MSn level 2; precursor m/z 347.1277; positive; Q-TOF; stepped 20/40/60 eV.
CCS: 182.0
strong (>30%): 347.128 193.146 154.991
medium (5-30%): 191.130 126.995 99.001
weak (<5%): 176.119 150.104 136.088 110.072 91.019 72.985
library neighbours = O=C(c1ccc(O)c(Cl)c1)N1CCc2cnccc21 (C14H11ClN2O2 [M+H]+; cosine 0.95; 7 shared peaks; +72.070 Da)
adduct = [M+H]+
neutral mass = 346.1197
formula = C17H19ClN4O2
precursor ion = C17H20ClN4O2+
smiles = O=C(c1ccc(O)c(Cl)c1)N1CCC(c2n[nH]c(C3CC3)n2)CC1
name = 2-chloro-4-[4-(5-cyclopropyl-1H-1,2,4-triazol-3-yl)piperidine-1-carbonyl]phenol
